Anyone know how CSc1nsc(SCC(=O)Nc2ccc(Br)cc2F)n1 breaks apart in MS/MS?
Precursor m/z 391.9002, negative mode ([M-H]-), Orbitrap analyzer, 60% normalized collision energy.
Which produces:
57.9750:999 78.9182:341 162.9454:431 212.9458:423 238.9274:319
